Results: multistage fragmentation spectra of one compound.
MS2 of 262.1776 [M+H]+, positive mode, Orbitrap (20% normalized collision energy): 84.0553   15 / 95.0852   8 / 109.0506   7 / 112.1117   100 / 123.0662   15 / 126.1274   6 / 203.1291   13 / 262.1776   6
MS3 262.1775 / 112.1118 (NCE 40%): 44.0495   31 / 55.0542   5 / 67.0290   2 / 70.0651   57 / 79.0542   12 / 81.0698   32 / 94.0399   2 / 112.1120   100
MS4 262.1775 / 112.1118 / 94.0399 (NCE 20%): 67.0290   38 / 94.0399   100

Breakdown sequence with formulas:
C12H20N7+, minus C5H6N6 gives C7H14N+
{"formula": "C12H19N7", "smiles": "CNC1(CNc2nccn3nnnc23)CCCCC1"}
